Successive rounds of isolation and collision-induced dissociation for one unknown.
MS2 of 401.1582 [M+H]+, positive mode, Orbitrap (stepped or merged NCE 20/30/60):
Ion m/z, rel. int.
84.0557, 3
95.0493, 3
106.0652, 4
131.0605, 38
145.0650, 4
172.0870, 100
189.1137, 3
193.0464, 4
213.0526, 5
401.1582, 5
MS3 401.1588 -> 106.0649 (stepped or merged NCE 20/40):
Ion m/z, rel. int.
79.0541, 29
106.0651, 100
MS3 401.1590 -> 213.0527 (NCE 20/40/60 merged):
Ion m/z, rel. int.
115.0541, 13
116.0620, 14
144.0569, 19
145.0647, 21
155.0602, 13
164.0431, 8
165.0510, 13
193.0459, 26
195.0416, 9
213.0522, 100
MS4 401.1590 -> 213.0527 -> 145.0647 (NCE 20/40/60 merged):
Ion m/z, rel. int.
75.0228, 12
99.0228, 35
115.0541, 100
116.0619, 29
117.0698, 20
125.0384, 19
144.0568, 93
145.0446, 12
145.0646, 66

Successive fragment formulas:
C21H20F3N4O+ -(C14H12F3N3O)-> C7H8N+
C21H20F3N4O+ -(C10H12N4)-> C11H8F3O+
Question: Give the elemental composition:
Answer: C21H19F3N4O
Question: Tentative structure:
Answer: Cc1nc(C(NC(=O)C2CC2c2ccc(C(F)(F)F)cc2)c2ccccc2)n[nH]1
